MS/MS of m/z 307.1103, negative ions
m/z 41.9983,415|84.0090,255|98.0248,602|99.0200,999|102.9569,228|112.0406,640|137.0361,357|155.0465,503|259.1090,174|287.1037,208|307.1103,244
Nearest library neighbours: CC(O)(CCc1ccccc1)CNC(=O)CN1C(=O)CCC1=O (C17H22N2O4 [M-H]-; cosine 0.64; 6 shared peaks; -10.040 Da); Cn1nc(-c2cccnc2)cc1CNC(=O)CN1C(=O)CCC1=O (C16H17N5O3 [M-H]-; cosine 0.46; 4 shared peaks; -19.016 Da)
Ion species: [M-H]-
Calculate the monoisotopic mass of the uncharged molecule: 308.1172
Elemental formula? C15H17FN2O4
Structure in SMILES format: COC(CNC(=O)CN1C(=O)CCC1=O)c1cccc(F)c1
Instrument: Orbitrap ID-X
CE: NCE 30
